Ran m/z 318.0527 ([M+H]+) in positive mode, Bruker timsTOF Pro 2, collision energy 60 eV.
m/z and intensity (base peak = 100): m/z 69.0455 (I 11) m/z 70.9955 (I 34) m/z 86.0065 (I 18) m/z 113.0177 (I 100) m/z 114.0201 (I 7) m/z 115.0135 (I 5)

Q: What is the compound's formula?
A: C12H10F3N3O2S
Q: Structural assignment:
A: CC(=O)Nc1nc(Cn2cccc(C(F)(F)F)c2=O)cs1
